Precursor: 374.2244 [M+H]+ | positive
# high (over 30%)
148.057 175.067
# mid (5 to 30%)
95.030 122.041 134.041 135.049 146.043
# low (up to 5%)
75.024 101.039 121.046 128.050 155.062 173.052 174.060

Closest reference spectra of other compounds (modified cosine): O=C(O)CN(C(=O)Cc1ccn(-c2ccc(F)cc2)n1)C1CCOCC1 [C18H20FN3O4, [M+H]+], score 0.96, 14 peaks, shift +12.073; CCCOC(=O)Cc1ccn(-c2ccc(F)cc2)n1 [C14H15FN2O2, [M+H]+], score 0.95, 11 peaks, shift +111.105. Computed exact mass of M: 373.2166. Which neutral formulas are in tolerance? C14H28FN9S (-0.3 ppm), C21H28FN3O2 (+1.5 ppm), C13H32FN5O4S (+3.3 ppm), C14H33FN3O5P (+7.9 ppm), C12H32ClN7O4 (-8.9 ppm); 45 CHNOPSFCl formulas within 10 ppm. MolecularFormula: C21H28FN3O2. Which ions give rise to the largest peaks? 175.067 C10H8FN2+, 174.060 C10H7FN2+, 146.043 C9H5FN+, 95.030 C6H4F+. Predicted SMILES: Fc1ccc(-n2ccc(CN3CCC(OCC4CCCCO4)CC3)n2)cc1. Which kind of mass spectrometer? Bruker timsTOF Pro 2. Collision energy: 60 eV. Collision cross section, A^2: 199.0.
